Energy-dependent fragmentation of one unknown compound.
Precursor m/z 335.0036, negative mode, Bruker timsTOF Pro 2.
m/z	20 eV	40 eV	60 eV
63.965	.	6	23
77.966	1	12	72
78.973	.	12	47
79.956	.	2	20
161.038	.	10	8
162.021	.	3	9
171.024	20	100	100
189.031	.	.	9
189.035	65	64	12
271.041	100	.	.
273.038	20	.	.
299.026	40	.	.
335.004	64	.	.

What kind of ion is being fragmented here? [M-H]-. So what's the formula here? C12H14Cl2N2O3S. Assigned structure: NC(=O)C1(NS(=O)(=O)c2c(Cl)cccc2Cl)CCCC1.
